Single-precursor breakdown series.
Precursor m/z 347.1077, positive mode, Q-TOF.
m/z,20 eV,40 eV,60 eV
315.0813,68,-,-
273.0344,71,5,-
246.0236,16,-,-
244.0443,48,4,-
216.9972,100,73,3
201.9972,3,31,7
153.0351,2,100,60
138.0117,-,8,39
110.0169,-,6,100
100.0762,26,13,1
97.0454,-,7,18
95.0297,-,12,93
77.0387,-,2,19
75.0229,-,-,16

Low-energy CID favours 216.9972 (C8H6FO4S+), whereas high-energy CID favours 110.0169 (C6H3FO+).
ADDUCT	[M+H]+
FORMULA	C14H19FN2O5S
NAME	methyl 4-fluoro-2-[methyl({[(propan-2-yl)carbamoyl]methyl})sulfamoyl]benzoate
SMILES	COC(=O)c1ccc(F)cc1S(=O)(=O)N(C)CC(=O)NC(C)C
